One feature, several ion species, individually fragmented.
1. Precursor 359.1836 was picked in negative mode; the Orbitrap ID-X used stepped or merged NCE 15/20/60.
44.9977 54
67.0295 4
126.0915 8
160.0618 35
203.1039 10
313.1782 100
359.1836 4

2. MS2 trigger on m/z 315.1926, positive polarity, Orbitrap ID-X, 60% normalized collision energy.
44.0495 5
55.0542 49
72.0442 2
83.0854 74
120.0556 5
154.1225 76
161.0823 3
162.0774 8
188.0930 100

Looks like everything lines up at 314.1854 from 359.1836 as [M+HCOO]-; 314.1853 from 315.1926 as [M+H]+ neutral.
Q: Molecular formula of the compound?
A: C16H22N6O
Q: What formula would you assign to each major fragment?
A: from the [M+H]+ precursor, 188.0930 C9H10N5+; 162.0774 C7H8N5+; 154.1225 C9H16NO+; 83.0854 C6H11+; 55.0542 C4H7+
Q: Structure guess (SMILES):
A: O=C(NCCNc1ccc(-n2cccn2)nn1)C1CCCCC1
